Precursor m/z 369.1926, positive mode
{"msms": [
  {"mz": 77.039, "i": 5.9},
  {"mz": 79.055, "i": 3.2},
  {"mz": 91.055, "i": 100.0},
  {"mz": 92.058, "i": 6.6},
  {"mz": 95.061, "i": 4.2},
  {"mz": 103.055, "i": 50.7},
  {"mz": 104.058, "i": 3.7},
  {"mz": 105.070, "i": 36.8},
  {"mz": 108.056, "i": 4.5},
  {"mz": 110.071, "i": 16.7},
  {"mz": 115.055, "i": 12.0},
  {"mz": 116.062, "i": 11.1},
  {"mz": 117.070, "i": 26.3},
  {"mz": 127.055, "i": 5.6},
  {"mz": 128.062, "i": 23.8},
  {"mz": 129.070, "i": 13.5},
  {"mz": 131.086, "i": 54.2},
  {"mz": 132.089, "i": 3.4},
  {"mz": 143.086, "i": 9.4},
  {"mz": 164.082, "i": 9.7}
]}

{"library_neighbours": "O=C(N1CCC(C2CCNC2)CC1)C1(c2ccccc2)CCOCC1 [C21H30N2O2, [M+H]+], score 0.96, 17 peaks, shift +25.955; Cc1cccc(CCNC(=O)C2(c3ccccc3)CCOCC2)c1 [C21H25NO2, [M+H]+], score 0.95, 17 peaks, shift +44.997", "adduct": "[M+H]+", "candidate_formulas": "C20H24N4O3 (+1.3 ppm), C20H27ClF2N2 (+6.1 ppm), C15H30F2N4S2 (-7.3 ppm), C13H29N4O6P (+7.7 ppm), C10H28N10OS2 (-9.7 ppm); 60 CHNOPSFCl formulas within 10 ppm", "formula": "C20H24N4O3", "groups": "amide, lactam, benzene ring, pyrazole", "smiles": "c1ccc(C2(C(=O)NC3CCN(c4cnn(C)c4)C3=O)CCOCC2)cc1", "instrument": "Bruker timsTOF Pro 2", "collision_energy": "60 eV", "ccs": "192.8"}
